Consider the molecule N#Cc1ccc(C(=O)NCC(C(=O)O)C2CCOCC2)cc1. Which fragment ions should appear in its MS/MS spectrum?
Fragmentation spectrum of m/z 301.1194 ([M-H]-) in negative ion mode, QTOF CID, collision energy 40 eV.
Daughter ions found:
above 30% of base peak:
102.035 [C7H4N-] / 145.041 [C8H5N2O-]
5-30%:
125.062 [C7H9O2-] / 143.072 [C7H11O3-]
below 5%:
155.070 [C8H11O3-]
Ion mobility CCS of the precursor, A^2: 175.0
